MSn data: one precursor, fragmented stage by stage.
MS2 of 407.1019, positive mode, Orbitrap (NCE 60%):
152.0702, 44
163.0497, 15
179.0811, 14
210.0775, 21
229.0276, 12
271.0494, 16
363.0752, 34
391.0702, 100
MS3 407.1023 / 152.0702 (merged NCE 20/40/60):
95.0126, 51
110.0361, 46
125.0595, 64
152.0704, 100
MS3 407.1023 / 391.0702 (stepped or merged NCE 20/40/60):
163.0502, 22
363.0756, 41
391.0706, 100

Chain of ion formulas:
C20H16ClN6O2+, minus CH4 gives C19H12ClN6O2+
What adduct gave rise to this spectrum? [M+H]+
Predicted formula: C20H15ClN6O2
Propose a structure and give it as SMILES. c1cc(OC)c(OC)cc1-c1nc2c3cnn(-c4ccccc4Cl)c3ncn2n1
